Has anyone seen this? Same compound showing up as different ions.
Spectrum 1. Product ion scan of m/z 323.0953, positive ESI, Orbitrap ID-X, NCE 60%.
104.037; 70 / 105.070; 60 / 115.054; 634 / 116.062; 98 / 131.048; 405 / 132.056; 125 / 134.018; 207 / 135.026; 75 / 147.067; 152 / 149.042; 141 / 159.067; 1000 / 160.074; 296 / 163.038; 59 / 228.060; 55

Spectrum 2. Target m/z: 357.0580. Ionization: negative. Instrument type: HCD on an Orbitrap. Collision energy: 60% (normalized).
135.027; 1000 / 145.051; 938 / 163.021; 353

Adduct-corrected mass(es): 322.0880 from 323.0953 as [M+H]+; 322.0886 from 357.0580 as [M+Cl]-.
1. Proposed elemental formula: C17H14N4OS
2. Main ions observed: from the [M+H]+ precursor, 160.074 C8H8N4+, 159.067 C8H7N4+, 147.067 C7H7N4+, 134.018 C8H6S+, 131.048 C7H5N3+
3. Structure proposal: c1coc(C(CNc2ncnc3ncccc23)c2ccsc2)c1
